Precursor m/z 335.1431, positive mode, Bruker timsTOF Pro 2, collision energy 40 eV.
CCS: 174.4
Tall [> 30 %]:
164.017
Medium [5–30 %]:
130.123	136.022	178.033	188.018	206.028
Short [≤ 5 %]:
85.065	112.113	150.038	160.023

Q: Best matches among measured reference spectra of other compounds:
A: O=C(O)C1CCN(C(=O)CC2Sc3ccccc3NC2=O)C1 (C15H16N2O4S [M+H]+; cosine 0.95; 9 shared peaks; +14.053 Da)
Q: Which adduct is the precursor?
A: [M+H]+
Q: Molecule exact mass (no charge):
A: 334.1351
Q: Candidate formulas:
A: C7H18ClF3N10 (+0.5 ppm), C17H22N2O3S (+2.1 ppm), C16H24ClFO4 (+3.3 ppm), C15H24FO5P (+3.8 ppm), C14H23F5OS (-9.4 ppm); 63 CHNOPSFCl formulas within 10 ppm
Q: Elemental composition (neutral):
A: C17H22N2O3S
Q: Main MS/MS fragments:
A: 164.017 C8H6NOS+, 136.022 C7H6NS+, 130.123 C7H16NO+
Q: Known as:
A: N-ethyl-2-(3-oxo-3,4-dihydro-2H-1,4-benzothiazin-2-yl)-N-[(oxolan-2-yl)methyl]acetamide
Q: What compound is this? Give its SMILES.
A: CCN(CC1CCCO1)C(=O)CC1Sc2ccccc2NC1=O
